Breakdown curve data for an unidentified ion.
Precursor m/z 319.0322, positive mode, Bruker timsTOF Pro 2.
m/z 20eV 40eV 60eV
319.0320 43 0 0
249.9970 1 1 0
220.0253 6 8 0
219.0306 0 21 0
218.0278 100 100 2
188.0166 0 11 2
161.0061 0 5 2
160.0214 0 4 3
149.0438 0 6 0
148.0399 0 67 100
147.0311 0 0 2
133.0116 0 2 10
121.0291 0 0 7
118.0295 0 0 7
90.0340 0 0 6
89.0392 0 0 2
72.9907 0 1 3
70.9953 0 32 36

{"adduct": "[M+H]+", "fragments": "218.0278 C11H8NO2S+; 188.0166 C10H6NOS+", "formula": "C13H10N4O2S2", "smiles": "c1nnc(SCc2csc(-c3ccc4c(c3)OCO4)n2)[nH]1"}
